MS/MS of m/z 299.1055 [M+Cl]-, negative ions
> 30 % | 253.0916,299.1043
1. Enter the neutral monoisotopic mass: 264.1362
2. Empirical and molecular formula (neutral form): C15H20O4
3. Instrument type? Orbitrap ID-X
4. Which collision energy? 20% (normalized)
